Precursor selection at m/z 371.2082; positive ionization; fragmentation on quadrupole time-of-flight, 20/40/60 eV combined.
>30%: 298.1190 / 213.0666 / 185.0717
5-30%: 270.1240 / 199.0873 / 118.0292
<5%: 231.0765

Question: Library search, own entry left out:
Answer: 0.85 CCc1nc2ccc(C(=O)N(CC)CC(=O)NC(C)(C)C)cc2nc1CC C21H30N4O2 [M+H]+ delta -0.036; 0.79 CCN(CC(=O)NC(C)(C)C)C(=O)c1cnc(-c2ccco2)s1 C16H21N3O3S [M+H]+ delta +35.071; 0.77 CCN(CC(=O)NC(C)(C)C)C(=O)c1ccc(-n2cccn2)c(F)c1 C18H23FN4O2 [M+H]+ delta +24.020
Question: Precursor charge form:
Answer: [M+H]+
Question: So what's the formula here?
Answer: C20H26N4O3
Question: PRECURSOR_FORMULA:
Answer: C20H27N4O3+
Question: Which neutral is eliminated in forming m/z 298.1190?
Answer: C4H11N
Question: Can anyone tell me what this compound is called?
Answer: N-tert-butyl-2-(N-ethyl-1-{9-oxo-1H,2H,3H,9H-pyrrolo[2,1-b]quinazolin-6-yl}formamido)acetamide
Question: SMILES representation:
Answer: CCN(CC(=O)NC(C)(C)C)C(=O)c1ccc2c(=O)n3c(nc2c1)CCC3
